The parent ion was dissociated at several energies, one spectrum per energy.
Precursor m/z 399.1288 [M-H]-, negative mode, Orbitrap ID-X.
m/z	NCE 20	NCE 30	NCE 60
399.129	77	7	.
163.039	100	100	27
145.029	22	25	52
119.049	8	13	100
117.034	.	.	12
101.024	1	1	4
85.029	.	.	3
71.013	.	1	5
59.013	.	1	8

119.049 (C8H7O-) becomes the base peak at high energy, while 163.039 (C9H7O3-) holds that role at low energy.
- Annotate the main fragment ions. 163.039 C9H7O3-; 145.029 C9H5O2-; 119.049 C8H7O-; 117.034 C8H5O-
- So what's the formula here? C18H24O10
- Please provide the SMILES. O=C(C=Cc1ccc(O)cc1)OCC(O)COC1OC(CO)C(O)C(O)C1O
- Title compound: Regaloside A
